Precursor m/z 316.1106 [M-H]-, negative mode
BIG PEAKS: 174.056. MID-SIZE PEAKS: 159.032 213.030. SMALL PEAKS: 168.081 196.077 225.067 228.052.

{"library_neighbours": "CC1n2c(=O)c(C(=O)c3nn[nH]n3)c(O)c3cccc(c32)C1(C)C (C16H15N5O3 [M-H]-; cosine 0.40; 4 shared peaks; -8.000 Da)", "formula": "C16H16FN3O3", "fragments": "225.067 C13H9N2O2-; 174.056 C10H8NO2-", "rdbe": "10", "smiles": "Cn1cc(C(=O)N2CC(F)CC2C(N)=O)c2ccccc2c1=O", "instrument": "Bruker timsTOF Pro 2", "collision_energy": "40 eV", "ccs": "179.6"}
